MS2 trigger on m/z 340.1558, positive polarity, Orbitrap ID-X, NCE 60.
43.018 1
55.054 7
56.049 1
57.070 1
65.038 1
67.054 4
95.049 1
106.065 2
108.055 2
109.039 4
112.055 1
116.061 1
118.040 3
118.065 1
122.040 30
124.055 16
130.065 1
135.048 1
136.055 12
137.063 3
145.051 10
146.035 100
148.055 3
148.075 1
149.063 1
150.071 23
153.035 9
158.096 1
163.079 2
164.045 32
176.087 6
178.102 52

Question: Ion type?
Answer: [M+H]+
Question: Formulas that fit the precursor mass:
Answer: C21H17N5 (+0.4 ppm), C15H24F3NO2S (+1.6 ppm), C18H18FN5O (-3.0 ppm); 22 CHNOPSFCl formulas within 5 ppm
Question: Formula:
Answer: C18H18FN5O
Question: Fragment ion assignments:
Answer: 178.102 C11H13FN+; 150.071 C9H9FN+; 146.035 C7H4N3O+; 145.051 C7H5N4+; 136.055 C8H7FN+; 124.055 C7H7FN+; 122.040 C7H5FN+; 55.054 C4H7+
Question: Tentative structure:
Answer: O=C(NC1CCCN(c2ccccc2F)C1)c1cnn2cccnc12
